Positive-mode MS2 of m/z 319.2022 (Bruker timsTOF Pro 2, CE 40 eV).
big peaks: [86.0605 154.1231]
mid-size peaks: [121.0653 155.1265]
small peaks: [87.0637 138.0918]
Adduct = [M+H]+
Neutral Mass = 318.1943
Fragments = 154.1231 C9H16NO+; 121.0653 C8H9O+; 86.0605 C4H8NO+
Formula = C18H26N2O3
Rdbe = 7
Smiles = O=C(NCCc1cccc(O)c1)C1COCCN1C1CCCC1
Name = 4-cyclopentyl-N-[2-(3-hydroxyphenyl)ethyl]morpholine-3-carboxamide
